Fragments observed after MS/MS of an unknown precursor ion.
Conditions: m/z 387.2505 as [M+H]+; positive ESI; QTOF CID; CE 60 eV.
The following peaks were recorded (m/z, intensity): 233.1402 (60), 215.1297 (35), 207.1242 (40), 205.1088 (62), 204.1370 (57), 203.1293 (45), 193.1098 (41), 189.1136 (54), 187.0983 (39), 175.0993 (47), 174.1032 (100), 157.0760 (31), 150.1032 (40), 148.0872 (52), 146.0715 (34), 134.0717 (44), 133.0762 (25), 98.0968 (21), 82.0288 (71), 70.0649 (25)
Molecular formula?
C20H30N6O2
Output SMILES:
CCc1nocc1CN(C)C(=O)c1nc(C)c(C)c(N2CCC(N(C)C)C2)n1
